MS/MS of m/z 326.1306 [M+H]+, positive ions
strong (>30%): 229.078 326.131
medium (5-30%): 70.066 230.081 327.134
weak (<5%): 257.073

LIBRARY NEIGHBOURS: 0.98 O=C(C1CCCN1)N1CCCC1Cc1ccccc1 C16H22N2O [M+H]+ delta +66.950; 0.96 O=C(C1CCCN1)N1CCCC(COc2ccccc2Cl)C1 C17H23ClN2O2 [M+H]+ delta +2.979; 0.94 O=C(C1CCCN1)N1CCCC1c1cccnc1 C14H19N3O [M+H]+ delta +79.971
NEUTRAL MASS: 325.1227
FORMULA: C18H16FN3O2
DIAGNOSTIC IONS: 70.066 = pyrrolinium (proline/pyrrolidine immonium)
SMILES: c1cc(NC(=O)C2CCCN2)cc2oc(-c3ccc(F)cc3)nc12
INSTRUMENT: Bruker timsTOF Pro 2
COLLISION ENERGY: 20 eV
CCS: 185.8
